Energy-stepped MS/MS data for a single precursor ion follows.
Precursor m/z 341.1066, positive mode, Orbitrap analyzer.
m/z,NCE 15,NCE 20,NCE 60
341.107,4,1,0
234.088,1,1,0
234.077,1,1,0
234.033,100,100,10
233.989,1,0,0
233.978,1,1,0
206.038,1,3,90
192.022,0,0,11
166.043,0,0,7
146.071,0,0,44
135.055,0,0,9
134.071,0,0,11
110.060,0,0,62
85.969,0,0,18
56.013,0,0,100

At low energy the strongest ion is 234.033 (C10H8N3O2S+), but at high energy 56.013 (C2H2NO+) outgrows it.
1. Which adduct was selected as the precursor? [M+H]+
2. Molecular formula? C17H16N4O2S
3. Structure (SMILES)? c1ccccc1N(C)C(=O)CSc1nc(=O)n2cccc(C)c2n1
